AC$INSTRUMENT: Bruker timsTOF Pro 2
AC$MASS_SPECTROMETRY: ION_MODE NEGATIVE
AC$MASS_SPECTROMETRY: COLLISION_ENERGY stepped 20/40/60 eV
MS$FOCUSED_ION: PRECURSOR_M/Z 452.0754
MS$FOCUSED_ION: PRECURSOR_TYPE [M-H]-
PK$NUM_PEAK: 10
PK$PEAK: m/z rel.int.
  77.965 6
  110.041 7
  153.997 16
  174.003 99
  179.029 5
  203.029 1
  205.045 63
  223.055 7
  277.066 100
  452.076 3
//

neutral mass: 453.0828
precursor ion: C19H19FN3O5S2-
fragments: 205.045 C10H9N2OS-, 179.029 C8H7N2OS-, 174.003 C6H5FNO2S-, 153.997 C6H4NO2S-, 77.965 NO2S-
formula: C19H20FN3O5S2
rdbe: 11
groups: ester; sulfonamide; benzene ring; thiophene; pyrimidine; aryl fluoride
smiles: CC(OC(=O)CCNS(=O)(=O)c1ccccc1F)c1nc2sc(C)c(C)c2c(=O)[nH]1
